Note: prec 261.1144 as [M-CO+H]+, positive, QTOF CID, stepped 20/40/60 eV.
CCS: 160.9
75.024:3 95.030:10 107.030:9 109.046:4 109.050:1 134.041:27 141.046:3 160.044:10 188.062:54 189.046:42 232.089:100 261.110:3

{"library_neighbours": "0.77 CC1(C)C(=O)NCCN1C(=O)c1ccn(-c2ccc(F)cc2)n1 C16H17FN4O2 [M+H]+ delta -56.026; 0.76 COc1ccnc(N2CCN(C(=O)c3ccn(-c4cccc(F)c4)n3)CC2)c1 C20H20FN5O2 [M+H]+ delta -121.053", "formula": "C14H13FN4O2", "fragments": "232.089 C12H11FN3O+; 189.046 C10H6FN2O+; 188.062 C10H7FN3+; 160.044 C9H5FN2+; 109.046 C7H6F+; 95.030 C6H4F+", "rdbe": "10", "smiles": "O=C1CN(C(=O)c2ccn(-c3ccc(F)cc3)n2)CCN1", "name": "4-[1-(4-fluorophenyl)-1H-pyrazole-3-carbonyl]piperazin-2-one"}
